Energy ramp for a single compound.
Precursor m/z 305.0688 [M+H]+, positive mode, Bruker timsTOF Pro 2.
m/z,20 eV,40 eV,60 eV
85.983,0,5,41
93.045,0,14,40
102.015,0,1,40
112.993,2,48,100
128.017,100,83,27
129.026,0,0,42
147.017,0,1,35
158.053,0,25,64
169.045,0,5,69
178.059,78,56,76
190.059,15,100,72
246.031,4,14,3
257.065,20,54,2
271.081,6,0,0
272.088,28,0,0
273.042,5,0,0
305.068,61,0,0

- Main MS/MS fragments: 190.059 C7H7F3N3+, 178.059 C6H7F3N3+, 158.053 C6H6F2N3+, 147.017 C5H2F3N2+, 129.026 C5H3F2N2+, 128.017 C5H6NOS+, 93.045 C5H5N2+
- Proposed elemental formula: C11H11F3N4OS
- Give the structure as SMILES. COc1cc(CN(C)c2nccc(C(F)(F)F)n2)sn1
